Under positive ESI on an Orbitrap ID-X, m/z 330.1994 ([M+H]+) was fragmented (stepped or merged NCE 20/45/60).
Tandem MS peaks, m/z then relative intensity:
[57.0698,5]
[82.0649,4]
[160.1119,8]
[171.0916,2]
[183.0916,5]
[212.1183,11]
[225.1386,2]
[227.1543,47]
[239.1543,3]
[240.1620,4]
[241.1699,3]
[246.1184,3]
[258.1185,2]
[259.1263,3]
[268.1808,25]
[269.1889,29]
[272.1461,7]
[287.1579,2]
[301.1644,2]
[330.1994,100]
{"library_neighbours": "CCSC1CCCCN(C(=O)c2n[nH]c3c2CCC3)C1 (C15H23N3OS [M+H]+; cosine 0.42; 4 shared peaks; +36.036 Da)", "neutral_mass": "329.1926", "formula": "C19H27N3S", "diagnostic_ions": "57.0698 = butyl cation", "groups": "secondary amine, thioether, benzene ring, piperidine", "smiles": "CCSC1=NC2(CCNCC2)N=C1c1ccc(C(C)(C)C)cc1"}
